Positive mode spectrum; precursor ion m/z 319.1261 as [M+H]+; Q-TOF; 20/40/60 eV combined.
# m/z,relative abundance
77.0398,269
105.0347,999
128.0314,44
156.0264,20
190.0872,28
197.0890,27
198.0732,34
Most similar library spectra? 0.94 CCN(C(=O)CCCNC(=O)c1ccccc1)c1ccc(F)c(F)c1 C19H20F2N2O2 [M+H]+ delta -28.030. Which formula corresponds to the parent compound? C17H16F2N2O2. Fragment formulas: 198.0732 C10H10F2NO+, 128.0314 C6H4F2N+. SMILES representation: O=C(CCCNC(=O)c1ccccc1)Nc1c(F)cccc1F.
